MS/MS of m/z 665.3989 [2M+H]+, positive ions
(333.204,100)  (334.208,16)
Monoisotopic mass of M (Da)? 332.1961
Identify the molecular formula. C16H24N6O2
MS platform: Bruker timsTOF Pro 2
Collision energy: 20 eV
Collision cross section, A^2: 260.4
